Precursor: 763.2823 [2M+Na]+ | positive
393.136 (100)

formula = C19H22N4O2S
instrument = Bruker timsTOF Pro 2
collision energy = 60 eV
ccs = 279.9
